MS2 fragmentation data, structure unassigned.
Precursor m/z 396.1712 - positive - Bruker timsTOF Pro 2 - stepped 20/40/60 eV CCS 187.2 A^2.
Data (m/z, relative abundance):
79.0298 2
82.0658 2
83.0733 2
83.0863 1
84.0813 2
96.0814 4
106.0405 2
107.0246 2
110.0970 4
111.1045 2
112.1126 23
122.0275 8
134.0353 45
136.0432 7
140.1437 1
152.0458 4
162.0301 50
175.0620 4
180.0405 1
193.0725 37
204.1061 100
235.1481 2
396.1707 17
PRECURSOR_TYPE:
[M+H]+
Neutral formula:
C17H25N5O4S
Write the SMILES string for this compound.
CCS(=O)(=O)N1CCC(C(C)N(C)C(=O)c2ccc3[nH]c(=O)[nH]c3n2)CC1
Identify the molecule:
N-{1-[1-(ethanesulfonyl)piperidin-4-yl]ethyl}-N-methyl-2-oxo-1H,2H,3H-imidazo[4,5-b]pyridine-5-carboxamide
